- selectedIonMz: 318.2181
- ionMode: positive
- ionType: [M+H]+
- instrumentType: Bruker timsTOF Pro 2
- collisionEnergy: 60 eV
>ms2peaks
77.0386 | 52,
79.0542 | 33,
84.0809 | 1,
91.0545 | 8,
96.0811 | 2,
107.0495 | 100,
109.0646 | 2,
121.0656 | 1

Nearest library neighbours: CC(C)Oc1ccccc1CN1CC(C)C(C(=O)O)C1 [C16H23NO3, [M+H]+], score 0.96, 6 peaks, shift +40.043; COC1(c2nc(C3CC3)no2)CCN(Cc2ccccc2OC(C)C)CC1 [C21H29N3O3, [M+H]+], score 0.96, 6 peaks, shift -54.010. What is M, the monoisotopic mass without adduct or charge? 317.2103. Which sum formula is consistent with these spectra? C18H27N3O2. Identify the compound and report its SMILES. CC(C)Oc1ccccc1CN1CCCC(N2CCNC2=O)C1.
